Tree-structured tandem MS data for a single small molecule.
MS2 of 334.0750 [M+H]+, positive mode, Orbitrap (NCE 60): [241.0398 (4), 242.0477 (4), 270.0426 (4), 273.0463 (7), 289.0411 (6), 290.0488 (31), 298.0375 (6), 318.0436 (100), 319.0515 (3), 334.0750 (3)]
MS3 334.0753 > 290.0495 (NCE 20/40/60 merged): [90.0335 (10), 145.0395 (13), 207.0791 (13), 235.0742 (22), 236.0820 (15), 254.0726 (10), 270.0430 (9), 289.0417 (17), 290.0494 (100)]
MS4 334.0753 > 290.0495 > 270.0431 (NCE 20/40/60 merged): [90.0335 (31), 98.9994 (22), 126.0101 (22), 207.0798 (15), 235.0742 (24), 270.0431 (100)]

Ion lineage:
C16H14ClFN3O2+ -(C2H4O)-> C14H10ClFN3O+ -(FH)-> C14H9ClN3O+
1. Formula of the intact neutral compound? C16H13ClFN3O2
2. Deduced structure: COc1cc2ncnc(Nc3ccc(Cl)cc3F)c2cc1OC
